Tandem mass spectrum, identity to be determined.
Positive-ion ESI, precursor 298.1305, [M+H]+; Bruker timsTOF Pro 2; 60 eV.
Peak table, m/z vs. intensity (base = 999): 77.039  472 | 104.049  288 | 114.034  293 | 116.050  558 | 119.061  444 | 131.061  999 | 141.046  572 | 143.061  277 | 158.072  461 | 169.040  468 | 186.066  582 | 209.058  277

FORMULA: C15H15N5O2
SMILES: n1cc2c(=O)[nH]c(CCC(=O)NC)nc2n1-c1ccccc1
NAME: N-methyl-3-{4-oxo-1-phenyl-1H,4H,5H-pyrazolo[3,4-d]pyrimidin-6-yl}propanamide
